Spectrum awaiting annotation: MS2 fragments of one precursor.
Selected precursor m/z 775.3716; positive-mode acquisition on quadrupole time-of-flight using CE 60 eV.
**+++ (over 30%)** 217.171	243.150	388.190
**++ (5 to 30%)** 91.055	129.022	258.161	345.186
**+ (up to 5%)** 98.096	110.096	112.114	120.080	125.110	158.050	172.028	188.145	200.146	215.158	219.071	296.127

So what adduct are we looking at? [2M+H]+. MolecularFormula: C20H26ClN5O. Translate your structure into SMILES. Cn1cc(Cl)c(CNC(=O)N2CCC3(CCN(Cc4ccccc4)C3)C2)n1.
